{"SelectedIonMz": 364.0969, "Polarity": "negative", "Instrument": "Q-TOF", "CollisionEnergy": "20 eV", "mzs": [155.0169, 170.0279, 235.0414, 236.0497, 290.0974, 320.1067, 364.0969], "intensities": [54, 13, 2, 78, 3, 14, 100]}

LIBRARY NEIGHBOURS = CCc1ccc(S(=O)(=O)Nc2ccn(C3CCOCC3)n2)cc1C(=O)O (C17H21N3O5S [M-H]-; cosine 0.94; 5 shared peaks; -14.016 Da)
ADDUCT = [M-H]-
FORMULA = C16H19N3O5S
FRAGMENTS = 320.1067 C15H18N3O3S-; 290.0974 C14H16N3O2S-; 236.0497 C10H10N3O2S-; 170.0279 C7H8NO2S-; 155.0169 C7H7O2S-
SMILES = Cc1cc(S(=O)(=O)Nc2ccn(C3CCOCC3)n2)ccc1C(=O)O
